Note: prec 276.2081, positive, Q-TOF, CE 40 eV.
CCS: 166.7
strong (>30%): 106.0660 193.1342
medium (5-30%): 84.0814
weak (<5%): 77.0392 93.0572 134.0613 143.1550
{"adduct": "[M+H]+", "formula": "C16H25N3O", "fragments": "193.1342 C11H17N2O+; 106.0660 C7H8N+; 84.0814 C5H10N+", "groups": "amide; secondary amine; pyridine; piperidine", "smiles": "CCCN(C(=O)CCc1ccncc1)C1CCNCC1"}
